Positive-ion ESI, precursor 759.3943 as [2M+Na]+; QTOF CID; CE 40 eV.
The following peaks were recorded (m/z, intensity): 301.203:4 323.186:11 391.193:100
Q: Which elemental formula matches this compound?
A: C18H26F2N4O2
Q: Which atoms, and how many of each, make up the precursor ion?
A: C36H52F4N8NaO4+
Q: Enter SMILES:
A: O=C(C1CCC(OC(F)F)CC1)N1CCC(c2nncn2C2CC2)CC1
